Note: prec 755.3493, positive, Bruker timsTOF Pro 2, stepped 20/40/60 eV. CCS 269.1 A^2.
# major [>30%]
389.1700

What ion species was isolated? [2M+Na]+
Molecular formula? C19H22N6O2
